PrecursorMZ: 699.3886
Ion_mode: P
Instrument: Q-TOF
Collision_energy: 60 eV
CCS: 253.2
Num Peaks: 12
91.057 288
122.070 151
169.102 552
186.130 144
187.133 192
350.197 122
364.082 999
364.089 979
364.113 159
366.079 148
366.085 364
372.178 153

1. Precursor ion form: [2M+H]+
2. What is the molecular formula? C20H23N5O
3. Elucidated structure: O=C(NCc1nc(C2CC2)n[nH]1)N1C2C=C(c3ccccc3)CC1CC2
4. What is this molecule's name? N-[(3-cyclopropyl-1H-1,2,4-triazol-5-yl)methyl]-3-phenyl-8-azabicyclo[3.2.1]oct-2-ene-8-carboxamide
